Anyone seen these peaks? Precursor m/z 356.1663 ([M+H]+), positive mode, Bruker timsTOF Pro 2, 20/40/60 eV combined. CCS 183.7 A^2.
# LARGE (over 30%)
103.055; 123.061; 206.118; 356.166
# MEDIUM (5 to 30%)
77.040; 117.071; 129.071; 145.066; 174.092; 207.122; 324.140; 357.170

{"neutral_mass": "355.1584", "neutral_losses": "CH4O (methanol) to 324.140", "formula": "C21H22FNO3", "rdbe": "11", "groups": "ester; amide; methoxy; benzene ring; pyrrolidine; aryl fluoride", "smiles": "COC(=O)C1CN(C(=O)C(C)c2cccc(F)c2)CC1c1ccccc1"}
